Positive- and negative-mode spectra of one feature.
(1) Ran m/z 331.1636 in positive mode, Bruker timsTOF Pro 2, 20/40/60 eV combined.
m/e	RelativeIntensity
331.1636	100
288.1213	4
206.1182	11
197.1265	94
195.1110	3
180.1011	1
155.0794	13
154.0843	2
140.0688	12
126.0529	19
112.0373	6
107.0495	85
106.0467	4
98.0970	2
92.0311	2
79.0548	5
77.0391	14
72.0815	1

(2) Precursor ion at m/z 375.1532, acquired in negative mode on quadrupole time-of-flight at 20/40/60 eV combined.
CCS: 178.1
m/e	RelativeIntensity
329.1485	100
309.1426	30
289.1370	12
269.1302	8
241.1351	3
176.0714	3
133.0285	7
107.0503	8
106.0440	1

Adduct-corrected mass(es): 330.1563 from 331.1636 as [M+H]+, 330.1550 from 375.1532 as [M+HCOO]-.
- What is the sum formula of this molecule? C16H21F3N2O2
- Annotate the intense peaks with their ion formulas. from the [M+H]+ precursor, 197.1265 C8H16F3N2+, 155.0794 C5H10F3N2+, 126.0529 C4H7F3N+, 107.0495 C7H7O+, 77.0391 C6H5+
- Please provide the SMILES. CC1CN(CC(F)(F)F)CCN(C(=O)Cc2cccc(O)c2)C1
